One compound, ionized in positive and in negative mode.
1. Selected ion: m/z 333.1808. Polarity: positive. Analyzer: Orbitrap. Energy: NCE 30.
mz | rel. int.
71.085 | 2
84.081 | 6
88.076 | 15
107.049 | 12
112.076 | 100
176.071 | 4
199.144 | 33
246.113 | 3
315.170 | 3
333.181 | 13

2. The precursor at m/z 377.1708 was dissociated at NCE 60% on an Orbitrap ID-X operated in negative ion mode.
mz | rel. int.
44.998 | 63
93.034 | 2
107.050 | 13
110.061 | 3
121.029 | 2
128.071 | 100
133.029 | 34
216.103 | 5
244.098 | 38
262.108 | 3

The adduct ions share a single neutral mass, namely 332.1735 from 333.1808 as [M+H]+, 332.1726 from 377.1708 as [M+HCOO]-.
1. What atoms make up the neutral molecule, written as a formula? C18H24N2O4
2. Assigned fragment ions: from the [M+HCOO]- precursor, 244.098 C14H14NO3-, 216.103 C13H14NO2-, 133.029 C8H5O2-, 128.071 C6H10NO2-, 107.050 C7H7O-
3. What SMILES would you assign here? C(=O)(C1CCN(C(=O)Cc2cccc(O)c2)CC1)N1CCOCC1
4. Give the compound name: 2-(3-hydroxyphenyl)-1-[4-(morpholine-4-carbonyl)piperidin-1-yl]ethan-1-one
